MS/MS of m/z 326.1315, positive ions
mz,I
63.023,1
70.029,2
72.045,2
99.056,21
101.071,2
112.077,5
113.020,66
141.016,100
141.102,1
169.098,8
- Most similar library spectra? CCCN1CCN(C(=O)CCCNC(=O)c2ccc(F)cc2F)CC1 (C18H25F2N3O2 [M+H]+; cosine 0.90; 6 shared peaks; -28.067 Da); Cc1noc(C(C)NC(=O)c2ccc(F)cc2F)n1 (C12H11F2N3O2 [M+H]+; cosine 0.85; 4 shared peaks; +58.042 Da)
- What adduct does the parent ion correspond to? [M+H]+
- What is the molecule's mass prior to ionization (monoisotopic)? 325.1238
- Formulas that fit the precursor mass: C8H17F2N9OS (-0.8 ppm), C15H17F2N3O3 (+1.3 ppm), C10H20F5N3OS (-1.5 ppm), C19H20NO2P (+3.3 ppm), C13H22F2NO4P (-3.8 ppm); 47 CHNOPSFCl formulas within 10 ppm
- Give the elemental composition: C15H17F2N3O3
- Top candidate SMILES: C(CNC(=O)c1ccc(F)cc1F)CC(=O)N1CCNC(=O)C1
- Instrument: Bruker timsTOF Pro 2
- Which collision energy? 60 eV
- CCS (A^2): 175.6
